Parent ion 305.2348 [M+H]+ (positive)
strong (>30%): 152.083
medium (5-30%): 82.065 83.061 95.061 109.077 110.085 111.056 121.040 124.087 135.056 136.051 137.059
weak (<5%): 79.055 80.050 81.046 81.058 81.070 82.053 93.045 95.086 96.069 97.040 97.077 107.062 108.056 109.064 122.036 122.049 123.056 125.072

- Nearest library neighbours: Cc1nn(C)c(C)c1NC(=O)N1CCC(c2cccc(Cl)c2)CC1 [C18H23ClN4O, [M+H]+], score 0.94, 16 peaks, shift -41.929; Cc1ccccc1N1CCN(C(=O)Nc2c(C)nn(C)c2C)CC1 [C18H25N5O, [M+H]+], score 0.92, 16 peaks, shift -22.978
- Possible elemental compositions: C14H29FN4O2 (+0.2 ppm), C17H28N4O (+4.0 ppm), C17H36S2 (+5.5 ppm), C14H32N4OS (-7.1 ppm); 8 CHNOPSFCl formulas within 10 ppm
- Based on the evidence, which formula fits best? C17H28N4O
- Ion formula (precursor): C17H29N4O+
- Anyone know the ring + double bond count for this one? 6
- Functional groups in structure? urea, pyrrolidine, pyrazole
- Write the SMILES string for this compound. Cc1nn(C)c(C)c1NC(=O)N1CCCC1C1CCCCC1
- What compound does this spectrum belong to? 2-cyclohexyl-N-(1,3,5-trimethyl-1H-pyrazol-4-yl)pyrrolidine-1-carboxamide
- Instrument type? Bruker timsTOF Pro 2
- Energy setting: 60 eV
